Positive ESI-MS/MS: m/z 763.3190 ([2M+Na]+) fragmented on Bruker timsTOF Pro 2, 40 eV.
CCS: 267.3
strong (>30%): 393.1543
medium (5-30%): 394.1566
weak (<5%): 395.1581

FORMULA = C19H22N4O4
